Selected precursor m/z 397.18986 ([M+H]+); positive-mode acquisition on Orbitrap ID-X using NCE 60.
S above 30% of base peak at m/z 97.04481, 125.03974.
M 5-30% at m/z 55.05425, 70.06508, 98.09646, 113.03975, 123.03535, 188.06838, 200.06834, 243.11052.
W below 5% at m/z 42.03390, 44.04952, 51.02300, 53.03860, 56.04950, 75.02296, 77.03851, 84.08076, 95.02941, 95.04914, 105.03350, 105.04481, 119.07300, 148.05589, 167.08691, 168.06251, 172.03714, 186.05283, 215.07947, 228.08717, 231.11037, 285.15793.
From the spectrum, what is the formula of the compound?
C21H24F4N2O
Molecule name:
1-[4-(4-fluorophenoxy)butyl]-4-[3-(trifluoromethyl)phenyl]piperazine
Output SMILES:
Fc1ccc(OCCCCN2CCN(c3cccc(C(F)(F)F)c3)CC2)cc1
